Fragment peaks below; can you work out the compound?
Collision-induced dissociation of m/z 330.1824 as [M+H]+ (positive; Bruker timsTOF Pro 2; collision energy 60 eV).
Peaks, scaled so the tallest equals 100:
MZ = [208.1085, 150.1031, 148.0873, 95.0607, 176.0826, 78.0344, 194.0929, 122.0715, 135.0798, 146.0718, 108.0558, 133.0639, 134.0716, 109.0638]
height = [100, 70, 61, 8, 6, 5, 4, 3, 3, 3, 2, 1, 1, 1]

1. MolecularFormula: C18H23N3O3
2. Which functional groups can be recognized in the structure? ester; methoxy; benzene ring
3. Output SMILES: COC(=O)C1CCn2c(nnc2C(C)Oc2cccc(C)c2C)C1
4. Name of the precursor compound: methyl 3-[1-(2,3-dimethylphenoxy)ethyl]-5H,6H,7H,8H-[1,2,4]triazolo[4,3-a]pyridine-7-carboxylate
